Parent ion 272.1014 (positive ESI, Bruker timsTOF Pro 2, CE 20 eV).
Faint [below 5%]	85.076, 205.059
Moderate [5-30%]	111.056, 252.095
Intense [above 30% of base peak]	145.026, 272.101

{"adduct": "[M+H]+", "neutral_mass": "271.0932", "formula": "C12H12F3N3O", "smiles": "CC(C)c1nnc(NCc2cc(F)c(F)c(F)c2)o1"}
